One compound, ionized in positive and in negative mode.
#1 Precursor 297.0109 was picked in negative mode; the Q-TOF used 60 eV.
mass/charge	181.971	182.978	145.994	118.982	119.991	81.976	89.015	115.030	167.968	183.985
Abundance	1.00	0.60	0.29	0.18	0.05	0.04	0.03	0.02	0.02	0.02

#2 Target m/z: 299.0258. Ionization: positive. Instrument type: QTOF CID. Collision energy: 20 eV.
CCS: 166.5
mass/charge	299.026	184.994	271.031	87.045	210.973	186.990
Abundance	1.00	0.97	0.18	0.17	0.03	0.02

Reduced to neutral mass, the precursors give 298.0182 from 297.0109 as [M-H]-, 298.0185 from 299.0258 as [M+H]+.
Q: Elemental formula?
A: C12H11ClN2O3S
Q: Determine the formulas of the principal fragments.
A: from the [M+H]+ precursor, 271.031 C11H12ClN2O2S+; 210.973 C8H4ClN2OS+; 184.994 C7H6ClN2S+; 87.045 C4H7O2+
Q: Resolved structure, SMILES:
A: O=C(Nc1nc2cc(Cl)ccc2s1)C1COCCO1
